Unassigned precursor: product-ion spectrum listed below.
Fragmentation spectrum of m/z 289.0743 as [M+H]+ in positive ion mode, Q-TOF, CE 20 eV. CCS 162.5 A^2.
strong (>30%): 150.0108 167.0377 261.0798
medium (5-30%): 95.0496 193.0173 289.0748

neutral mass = 288.0666
precursor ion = C15H14ClN2O2+
fragments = 261.0798 C14H14ClN2O+, 167.0377 C8H8ClN2+, 150.0108 C8H5ClN+
neutral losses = CO (carbon monoxide) to 261.0798
formula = C15H13ClN2O2
rdbe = 10
groups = imide, nitrile, benzene ring, aryl chloride
smiles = N#Cc1cc(Cl)ccc1CN1C(=O)CC2(CCC2)C1=O
